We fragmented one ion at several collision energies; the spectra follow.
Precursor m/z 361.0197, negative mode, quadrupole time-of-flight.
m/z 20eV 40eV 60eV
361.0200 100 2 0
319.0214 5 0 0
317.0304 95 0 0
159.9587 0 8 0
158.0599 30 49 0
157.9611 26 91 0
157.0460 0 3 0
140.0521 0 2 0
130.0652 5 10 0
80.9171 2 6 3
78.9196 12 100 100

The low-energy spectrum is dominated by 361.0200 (C16H14BrN2O3-), the high-energy spectrum by 78.9196 (Br-).
Adduct: [M-H]-
Fragments: 317.0304 C15H14BrN2O-, 158.0599 C10H8NO-, 157.9611 C5H5BrN-, 78.9196 Br-
Formula: C16H15BrN2O3
Smiles: Cn1cc(Br)cc1C(=O)N1Cc2ccccc2CC1C(=O)O
